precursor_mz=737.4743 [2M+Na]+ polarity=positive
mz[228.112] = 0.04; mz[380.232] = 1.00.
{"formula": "C21H31N3O2", "rdbe": "8", "smiles": "C1CC(C2N(C(=O)c3cc(C4CCCCC4)n[nH]3)CC23CCC3)CCO1", "instrument": "Bruker timsTOF Pro 2", "collision_energy": "60 eV", "ccs": "287.2"}
